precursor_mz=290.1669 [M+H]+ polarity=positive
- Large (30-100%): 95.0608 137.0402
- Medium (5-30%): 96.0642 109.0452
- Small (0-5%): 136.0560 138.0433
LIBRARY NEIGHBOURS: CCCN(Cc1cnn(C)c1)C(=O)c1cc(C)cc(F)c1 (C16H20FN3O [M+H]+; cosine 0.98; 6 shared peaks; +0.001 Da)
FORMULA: C16H20FN3O
GROUPS: amide, benzene ring, pyrazole, aryl fluoride
SMILES: CCCN(Cc1cnn(C)c1)C(=O)c1cccc(C)c1F
INSTRUMENT: Bruker timsTOF Pro 2
COLLISION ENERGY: 40 eV
CCS: 173.6
